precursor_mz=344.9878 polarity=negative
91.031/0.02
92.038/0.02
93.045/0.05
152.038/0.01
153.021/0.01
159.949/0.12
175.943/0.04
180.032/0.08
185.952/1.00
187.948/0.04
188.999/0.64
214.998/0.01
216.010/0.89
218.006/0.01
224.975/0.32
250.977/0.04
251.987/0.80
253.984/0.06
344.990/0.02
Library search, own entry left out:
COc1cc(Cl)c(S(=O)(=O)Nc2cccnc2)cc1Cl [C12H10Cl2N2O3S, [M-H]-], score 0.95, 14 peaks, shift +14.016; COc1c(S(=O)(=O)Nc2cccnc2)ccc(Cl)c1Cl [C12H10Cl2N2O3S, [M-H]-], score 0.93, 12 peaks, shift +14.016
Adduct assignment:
[M-H]-
Formula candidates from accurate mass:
C13H12Cl2N2O3S (+1.5 ppm), C15H2F4N4S (+4.2 ppm), C16H10O5S2 (-5.5 ppm); 142 CHNOPSFCl formulas within 10 ppm
What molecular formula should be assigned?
C13H12Cl2N2O3S
Which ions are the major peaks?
251.987 C11H7ClNO2S-; 159.949 C6H2Cl2O-; 93.045 C5H5N2-
Inferred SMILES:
c1ccc(NS(=O)(=O)c2cc(Cl)c(OCC)cc2Cl)cn1
Which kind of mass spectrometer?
Bruker timsTOF Pro 2
Which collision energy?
40 eV
Collision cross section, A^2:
173.3
